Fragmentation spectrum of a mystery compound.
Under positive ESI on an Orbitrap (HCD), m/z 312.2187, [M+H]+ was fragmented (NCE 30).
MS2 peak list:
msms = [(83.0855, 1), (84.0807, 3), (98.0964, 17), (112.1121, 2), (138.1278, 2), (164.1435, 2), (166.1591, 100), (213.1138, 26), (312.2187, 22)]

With [M+H]+ as the ion type, we get M = 312.2187 - 1.0073 = 311.2114.
A 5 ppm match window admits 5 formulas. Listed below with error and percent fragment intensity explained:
C18H25N5 +1.4 ppm, 100%
C15H26FN5O -2.3 ppm, 83%
C17H30ClN3 -4.5 ppm, 83%
C18H25N5 explains m/z 213.1138 as C12H13N4+, a fragment for which C17H30ClN3 has no subformula.
The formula C18H25N5 best accounts for the observed fragments, at +1.4 ppm and RDBE 9.
Given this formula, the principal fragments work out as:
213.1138 C12H13N4+, loss of C6H13N
166.1591 C11H20N+, loss of C7H6N4
98.0964 C6H12N+, loss of C12H14N4
84.0807 C5H10N+, loss of C13H16N4; tetrahydropyridinium (piperidine type)
Fragment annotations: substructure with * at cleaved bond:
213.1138 *CCC(CC*)Nc1ncnc2cnccc12
166.1591 *C1CCN(CC2CCCC2)CC1
84.0807 *C1CCN(*)CC1
With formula C18H25N5, the structure that explains the spectrum is N1(CC2CCCC2)CCC(Nc2ncnc3cnccc23)CC1.
